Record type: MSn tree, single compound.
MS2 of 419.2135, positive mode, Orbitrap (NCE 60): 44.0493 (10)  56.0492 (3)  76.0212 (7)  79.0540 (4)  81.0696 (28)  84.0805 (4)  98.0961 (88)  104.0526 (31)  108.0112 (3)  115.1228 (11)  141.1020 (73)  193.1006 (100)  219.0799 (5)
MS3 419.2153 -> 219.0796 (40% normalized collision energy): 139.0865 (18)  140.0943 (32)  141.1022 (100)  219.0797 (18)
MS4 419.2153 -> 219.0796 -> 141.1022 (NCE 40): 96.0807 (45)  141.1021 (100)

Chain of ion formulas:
C18H35N4O3S2+ -(C10H20N2S)-> C8H15N2O3S+ -(CH2O2S)-> C7H13N2O+
ADDUCT	[M+H]+
FORMULA	C18H34N4O3S2
SMILES	CS(=O)(=O)NCC1CCCCN1C(=O)NCC1(N2CCSCC2)CCCC1
